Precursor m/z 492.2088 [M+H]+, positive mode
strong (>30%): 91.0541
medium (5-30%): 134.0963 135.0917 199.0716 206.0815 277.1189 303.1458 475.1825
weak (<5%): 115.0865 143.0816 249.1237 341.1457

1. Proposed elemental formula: C22H29N5O8
2. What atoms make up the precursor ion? C22H30N5O8+
3. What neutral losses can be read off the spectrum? H3N (ammonia) to 475.1825
4. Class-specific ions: 91.0541 = benzyl/tropylium
5. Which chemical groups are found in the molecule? ester, amide, carbamate, benzene ring
6. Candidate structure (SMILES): CCOC(=O)C=CC(=O)N(CC(N)=O)NC(=O)C(C)NC(=O)C(C)NC(=O)OCc1ccccc1
7. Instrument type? Orbitrap ID-X
8. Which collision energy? NCE 20
